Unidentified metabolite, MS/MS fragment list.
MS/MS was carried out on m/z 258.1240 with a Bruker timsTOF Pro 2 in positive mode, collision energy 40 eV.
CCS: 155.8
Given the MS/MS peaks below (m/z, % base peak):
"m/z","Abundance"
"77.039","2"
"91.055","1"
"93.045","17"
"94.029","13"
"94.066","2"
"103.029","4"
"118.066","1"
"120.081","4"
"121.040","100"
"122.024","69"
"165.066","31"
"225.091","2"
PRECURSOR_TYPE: [M+H]+
Which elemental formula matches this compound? C14H15N3O2
Moieties: amide; phenol; pyridine
Which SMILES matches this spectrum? CC1c2cccn2CCN1C(=O)c1cccnc1O
